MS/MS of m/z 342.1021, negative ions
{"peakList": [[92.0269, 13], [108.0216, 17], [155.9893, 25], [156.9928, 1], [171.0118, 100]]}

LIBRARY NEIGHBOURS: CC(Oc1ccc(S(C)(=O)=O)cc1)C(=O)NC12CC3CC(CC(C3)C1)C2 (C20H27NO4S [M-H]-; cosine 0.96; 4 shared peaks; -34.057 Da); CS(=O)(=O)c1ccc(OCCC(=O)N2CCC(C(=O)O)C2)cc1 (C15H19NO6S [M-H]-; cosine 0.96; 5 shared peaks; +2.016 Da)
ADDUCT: [M+HCOO]-
FORMULA: C14H19NO4S
FRAGMENTS: 171.0118 C7H7O3S-, 108.0216 C6H4O2-, 92.0269 C6H4O-
RDBE: 6
SMILES: C1CCC1C(=O)NCCOc1ccc(S(C)(=O)=O)cc1
INSTRUMENT: Bruker timsTOF Pro 2
COLLISION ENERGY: 20/40/60 eV combined
CCS: 183.3
